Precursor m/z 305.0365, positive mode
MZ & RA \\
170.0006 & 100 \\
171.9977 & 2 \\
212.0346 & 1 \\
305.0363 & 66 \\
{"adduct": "[M+H]+", "neutral_mass": "304.0285", "formula": "C11H13ClN2O4S", "smiles": "COc1ncc(C(=O)NC2CCS(=O)(=O)C2)cc1Cl", "instrument": "Bruker timsTOF Pro 2", "collision_energy": "20 eV", "ccs": "171.1"}
